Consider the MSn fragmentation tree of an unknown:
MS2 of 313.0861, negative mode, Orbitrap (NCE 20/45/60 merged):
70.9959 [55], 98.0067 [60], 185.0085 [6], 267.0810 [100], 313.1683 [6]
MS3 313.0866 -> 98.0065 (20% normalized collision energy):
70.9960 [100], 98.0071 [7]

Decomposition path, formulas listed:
C13H17N2O5S- -(C9H13NO5)-> C4H4NS-
Which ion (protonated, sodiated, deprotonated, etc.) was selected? [M+HCOO]-
Molecular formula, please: C12H16N2O3S
Predicted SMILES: Cc1ncsc1C(=O)N1CCC(CC(=O)O)CC1
